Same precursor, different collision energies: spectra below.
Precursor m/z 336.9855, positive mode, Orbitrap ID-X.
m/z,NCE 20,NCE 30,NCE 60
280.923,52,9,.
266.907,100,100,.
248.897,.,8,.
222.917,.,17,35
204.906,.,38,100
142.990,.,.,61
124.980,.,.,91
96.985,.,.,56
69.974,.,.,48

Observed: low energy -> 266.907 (C5H4BrN2O4S+) base peak; high energy -> 204.906 (C4H2BrN2OS+) base peak.
Adduct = [M+H]+
Fragments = 280.923 C6H6BrN2O4S+, 266.907 C5H4BrN2O4S+, 222.917 C4H4BrN2O2S+, 204.906 C4H2BrN2OS+, 124.980 C4HN2OS+
Formula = C10H13BrN2O4S
Smiles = s1c(NC(=O)OC(C)(C)C)nc(C(=O)OC)c1Br
